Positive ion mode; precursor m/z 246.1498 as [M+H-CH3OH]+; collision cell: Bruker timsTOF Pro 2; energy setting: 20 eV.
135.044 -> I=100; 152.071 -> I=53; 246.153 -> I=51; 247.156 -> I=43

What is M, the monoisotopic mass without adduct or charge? 277.1678
Formula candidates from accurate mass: C13H24FNO4 (-0.7 ppm), C9H23N7OS (+0.9 ppm), C16H23NO3 (+3.4 ppm), C14H20FN5 (-5.5 ppm), C9H20FN7O2 (+9.0 ppm); 10 CHNOPSFCl formulas within 10 ppm
Give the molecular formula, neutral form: C16H23NO3
For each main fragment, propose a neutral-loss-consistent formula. 152.071 C8H10NO2+; 135.044 C8H7O2+
Suggested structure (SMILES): C(CNC(=O)c1cccc(OC)c1)C1(COC)CCC1
